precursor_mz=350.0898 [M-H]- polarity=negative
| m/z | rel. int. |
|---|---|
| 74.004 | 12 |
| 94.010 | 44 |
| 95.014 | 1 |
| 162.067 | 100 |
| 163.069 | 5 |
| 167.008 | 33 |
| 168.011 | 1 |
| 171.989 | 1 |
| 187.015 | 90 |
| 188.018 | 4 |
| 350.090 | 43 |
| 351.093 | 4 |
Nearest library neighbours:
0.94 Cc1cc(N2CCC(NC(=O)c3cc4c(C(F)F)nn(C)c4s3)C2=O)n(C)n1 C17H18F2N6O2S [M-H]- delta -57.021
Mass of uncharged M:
351.0965
Which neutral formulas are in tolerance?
C17H13N5O4 (+0.9 ppm), C13H18FNO9 (+1.5 ppm), C15H15F2N5OS (+1.5 ppm), C13H22Cl2F3NO2 (-2.5 ppm), C17H14ClN7 (-8.1 ppm); 91 CHNOPSFCl formulas within 10 ppm
Molecular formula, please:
C15H15F2N5OS
Molecular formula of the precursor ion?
C15H14F2N5OS-
Functional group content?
amide, thiophene, pyrazole
Proposed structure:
Cn1nc(C(F)F)c2cc(C(=O)NC3CCc4[nH]ncc4C3)sc21
MS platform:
Bruker timsTOF Pro 2
Which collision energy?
20/40/60 eV combined
Collision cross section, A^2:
186.2
